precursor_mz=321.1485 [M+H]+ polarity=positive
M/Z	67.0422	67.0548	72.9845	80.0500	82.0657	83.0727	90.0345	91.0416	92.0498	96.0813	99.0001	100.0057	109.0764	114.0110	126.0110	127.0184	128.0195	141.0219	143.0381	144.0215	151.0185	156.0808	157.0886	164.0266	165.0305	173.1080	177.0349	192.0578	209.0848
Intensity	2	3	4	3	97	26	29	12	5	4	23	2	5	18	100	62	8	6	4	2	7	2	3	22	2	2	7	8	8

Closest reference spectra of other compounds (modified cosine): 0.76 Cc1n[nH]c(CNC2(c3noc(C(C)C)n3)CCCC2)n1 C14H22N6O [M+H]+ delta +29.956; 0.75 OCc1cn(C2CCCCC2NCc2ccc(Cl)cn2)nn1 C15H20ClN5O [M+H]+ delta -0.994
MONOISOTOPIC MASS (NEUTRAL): 320.1404
Which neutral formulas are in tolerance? C16H21ClN4O (+2.6 ppm), C9H23F2N4O4P (-4.0 ppm), C17H16N6O (+8.3 ppm); 44 CHNOPSFCl formulas within 10 ppm
Chemical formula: C16H21ClN4O
Q: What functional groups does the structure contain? secondary amine, pyridine, aryl chloride
What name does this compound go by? N-[(4-chloropyridin-2-yl)methyl]-1-[5-(propan-2-yl)-1,2,4-oxadiazol-3-yl]cyclopentan-1-amine
Deduced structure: c1(Cl)ccnc(CNC2(c3noc(C(C)C)n3)CCCC2)c1
MS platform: Bruker timsTOF Pro 2
CE: 60 eV
